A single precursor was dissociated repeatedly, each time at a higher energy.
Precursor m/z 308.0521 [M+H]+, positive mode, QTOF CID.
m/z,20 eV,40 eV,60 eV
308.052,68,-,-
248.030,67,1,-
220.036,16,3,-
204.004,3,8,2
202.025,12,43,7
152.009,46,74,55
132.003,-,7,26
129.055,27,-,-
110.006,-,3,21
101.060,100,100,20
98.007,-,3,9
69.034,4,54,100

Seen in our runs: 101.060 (C5H9O2+) tops the low-energy scan, 69.034 (C4H5O+) tops the high-energy scan.
1. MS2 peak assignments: 248.030 C8H8F2N3O2S+; 129.055 C6H9O3+; 101.060 C5H9O2+; 69.034 C4H5O+
2. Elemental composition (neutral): C10H11F2N3O4S
3. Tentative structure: COC(=O)C1CCC(C(=O)Nc2nnc(C(F)F)s2)O1
